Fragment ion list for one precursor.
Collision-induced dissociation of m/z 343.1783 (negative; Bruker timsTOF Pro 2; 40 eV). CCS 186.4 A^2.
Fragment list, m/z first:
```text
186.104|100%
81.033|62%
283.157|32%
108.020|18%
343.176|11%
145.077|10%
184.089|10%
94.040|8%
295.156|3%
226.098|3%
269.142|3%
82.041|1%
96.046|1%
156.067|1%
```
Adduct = [M-H]-
Formula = C18H24N4O3
Smiles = Cc1cccc(Cn2[nH]ccc2=NC(=O)CN2CCOCC(O)C2)c1
